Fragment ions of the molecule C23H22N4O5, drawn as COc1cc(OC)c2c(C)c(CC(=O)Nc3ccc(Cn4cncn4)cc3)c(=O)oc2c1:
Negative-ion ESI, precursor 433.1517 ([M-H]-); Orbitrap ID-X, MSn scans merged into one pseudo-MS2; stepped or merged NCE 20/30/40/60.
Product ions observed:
68.025 | 0.19
93.035 | 0.05
115.055 | 0.11
117.035 | 0.08
159.045 | 0.10
203.035 | 1.00
218.058 | 0.38
233.082 | 0.25
